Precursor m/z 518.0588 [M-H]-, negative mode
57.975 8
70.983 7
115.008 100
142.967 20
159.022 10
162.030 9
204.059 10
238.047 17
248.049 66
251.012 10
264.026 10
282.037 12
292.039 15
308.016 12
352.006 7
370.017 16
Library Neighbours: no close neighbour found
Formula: C16H21N7O7S3
Fragments: 370.017 C13H12N3O6S2-, 159.022 C5H7N2O2S-, 115.008 C2H3N4S-
Smiles: COC1(NC(=O)CSCC(N)C(=O)O)C(=O)N2C(C(=O)O)=C(CSc3nnnn3C)CSC21
Name: Cefminox
Instrument: Orbitrap ID-X
Collision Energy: stepped or merged NCE 15/20/60
